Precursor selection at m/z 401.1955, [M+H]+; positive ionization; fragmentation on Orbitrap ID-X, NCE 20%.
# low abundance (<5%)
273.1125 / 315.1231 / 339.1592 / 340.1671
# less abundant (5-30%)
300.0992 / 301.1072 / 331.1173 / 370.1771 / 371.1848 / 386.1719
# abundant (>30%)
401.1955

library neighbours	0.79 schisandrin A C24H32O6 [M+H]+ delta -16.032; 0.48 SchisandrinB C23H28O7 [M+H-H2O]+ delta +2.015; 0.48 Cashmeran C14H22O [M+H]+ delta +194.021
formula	C23H28O6
fragments	386.1719 C22H26O6+; 371.1848 C22H27O5+; 370.1771 C22H26O5+; 331.1173 C18H19O6+; 301.1072 C17H17O5+; 300.0992 C17H16O5+
class	Phenylpropanoids and polyketides > Tannins > Hydrolyzable tannins
smiles	COc1cc2c(c(OC)c1OC)-c1c(cc3c(c1OC)OCO3)CC(C)C(C)C2
name	Schisandrin B
